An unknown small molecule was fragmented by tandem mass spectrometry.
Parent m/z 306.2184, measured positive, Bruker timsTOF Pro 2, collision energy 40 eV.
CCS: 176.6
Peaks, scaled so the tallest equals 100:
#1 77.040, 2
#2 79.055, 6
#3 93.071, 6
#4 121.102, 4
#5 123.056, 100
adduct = [M+H]+
formula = C17H27N3O2
smiles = CCOC1CC(NC(=O)c2cnn(C)c2C)C12CCCCC2
